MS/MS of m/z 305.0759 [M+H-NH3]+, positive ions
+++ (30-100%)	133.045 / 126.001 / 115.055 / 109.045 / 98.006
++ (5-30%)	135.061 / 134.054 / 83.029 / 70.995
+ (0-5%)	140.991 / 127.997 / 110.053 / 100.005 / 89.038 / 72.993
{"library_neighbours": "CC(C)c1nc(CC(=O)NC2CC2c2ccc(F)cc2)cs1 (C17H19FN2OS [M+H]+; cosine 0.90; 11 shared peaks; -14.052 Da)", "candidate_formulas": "C16H20NO2PS (-0.2 ppm), C8H16FN9S2 (-0.7 ppm), C15H16FN3O2S (+1.4 ppm), C10H22F2NO4PS (-7.3 ppm); 61 CHNOPSFCl formulas within 10 ppm", "formula": "C15H16FN3O2S", "precursor_ion": "C15H14FN2O2S+", "fragments": "135.061 C9H8F+, 134.054 C9H7F+, 133.045 C9H6F+, 126.001 C5H4NOS+, 115.055 C9H7+, 109.045 C7H6F+, 98.006 C4H4NS+, 89.038 C7H5+", "diagnostic_ions": "109.045 = fluorobenzyl", "smiles": "Cc1ncsc1C(=O)NCC(Cc1ccc(F)cc1)C(N)=O", "instrument": "Bruker timsTOF Pro 2", "collision_energy": "60 eV", "ccs": "161.1"}
